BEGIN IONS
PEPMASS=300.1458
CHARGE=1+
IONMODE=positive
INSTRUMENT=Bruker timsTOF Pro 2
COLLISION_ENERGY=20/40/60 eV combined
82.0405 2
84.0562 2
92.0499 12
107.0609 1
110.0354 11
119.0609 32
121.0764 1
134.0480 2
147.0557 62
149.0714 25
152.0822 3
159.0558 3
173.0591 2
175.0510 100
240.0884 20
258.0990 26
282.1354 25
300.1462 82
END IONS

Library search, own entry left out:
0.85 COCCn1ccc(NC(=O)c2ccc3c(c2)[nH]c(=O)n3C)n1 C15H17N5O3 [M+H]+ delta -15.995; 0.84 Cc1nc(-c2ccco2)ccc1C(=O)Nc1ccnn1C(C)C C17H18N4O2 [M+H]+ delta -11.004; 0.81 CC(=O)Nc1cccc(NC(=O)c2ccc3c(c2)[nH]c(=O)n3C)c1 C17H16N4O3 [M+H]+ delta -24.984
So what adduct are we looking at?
[M+H]+
Exact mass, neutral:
299.1382
What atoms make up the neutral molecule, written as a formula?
C15H17N5O2
Total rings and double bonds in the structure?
10
Structural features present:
amide; benzene ring; imidazole; pyrazole
Connectivity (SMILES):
CC(C)n1ccc(NC(=O)c2ccc3[nH]c(=O)n(C)c3c2)n1
